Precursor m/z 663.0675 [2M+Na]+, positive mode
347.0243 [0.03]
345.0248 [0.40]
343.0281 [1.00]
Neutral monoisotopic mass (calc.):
320.0386
Elemental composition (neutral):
C15H13ClN2O2S
Can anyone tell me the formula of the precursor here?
C30H26Cl2N4NaO4S2+
Which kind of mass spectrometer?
Bruker timsTOF Pro 2
CE:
stepped 20/40/60 eV
Collision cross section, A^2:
240.3
